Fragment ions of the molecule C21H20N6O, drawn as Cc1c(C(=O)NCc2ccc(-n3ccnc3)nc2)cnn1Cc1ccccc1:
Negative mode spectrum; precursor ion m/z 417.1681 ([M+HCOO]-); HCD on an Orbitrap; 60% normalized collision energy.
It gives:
[44.998,100]
[65.014,2] [C3HN2-]
[66.034,11] [C4H4N-]
[67.030,8] [C3H3N2-]
[144.056,12] [C8H6N3-]
